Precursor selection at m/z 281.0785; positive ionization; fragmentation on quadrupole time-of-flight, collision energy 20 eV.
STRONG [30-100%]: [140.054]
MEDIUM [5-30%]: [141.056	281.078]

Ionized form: [M+H]+
Exact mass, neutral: 280.0704
Predicted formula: C13H16N2OS2
Identified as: N-[2-(4-methyl-1,3-thiazol-2-yl)propan-2-yl]-2-(thiophen-2-yl)acetamide
Translate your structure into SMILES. Cc1csc(C(C)(C)NC(=O)Cc2cccs2)n1
